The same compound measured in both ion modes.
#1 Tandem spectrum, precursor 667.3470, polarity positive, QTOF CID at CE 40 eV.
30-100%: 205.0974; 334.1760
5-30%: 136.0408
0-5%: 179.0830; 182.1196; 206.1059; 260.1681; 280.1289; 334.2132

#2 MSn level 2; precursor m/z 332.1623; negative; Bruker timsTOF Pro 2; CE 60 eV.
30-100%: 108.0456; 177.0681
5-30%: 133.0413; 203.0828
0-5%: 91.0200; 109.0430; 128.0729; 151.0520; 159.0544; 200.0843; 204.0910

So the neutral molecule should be 333.1699 from 667.3470 as [2M+H]+; 333.1696 from 332.1623 as [M-H]-.
Formula: C17H23N3O4
Fragments: from the [2M+H]+ precursor, 334.1760 C17H24N3O4+, 280.1289 C13H18N3O4+, 205.0974 C11H13N2O2+, 136.0408 C7H6NO2+
Smiles: Cc1ccc(C(=O)NC2CC(N(CC(=O)O)CC3CC3)C2)c(=O)[nH]1
